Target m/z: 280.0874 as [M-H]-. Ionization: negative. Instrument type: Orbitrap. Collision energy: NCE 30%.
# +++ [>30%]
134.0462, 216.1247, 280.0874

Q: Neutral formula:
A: C11H15N5O2S
Q: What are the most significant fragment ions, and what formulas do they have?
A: 216.1247 C11H14N5-; 134.0462 C5H4N5-
Q: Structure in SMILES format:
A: C1CS(=O)(=O)CCC1CNc1ncnc2[nH]ncc12
